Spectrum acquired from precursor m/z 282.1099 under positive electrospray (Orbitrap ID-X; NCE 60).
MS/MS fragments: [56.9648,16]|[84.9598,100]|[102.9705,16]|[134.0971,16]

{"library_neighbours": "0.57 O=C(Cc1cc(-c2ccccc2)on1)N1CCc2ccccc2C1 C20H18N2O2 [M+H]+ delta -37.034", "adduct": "[M+Na]+", "formula": "C15H17NO3", "smiles": "CC1(C)C2CN(C(=O)c3ccc(C(=O)O)cc3)CC21"}
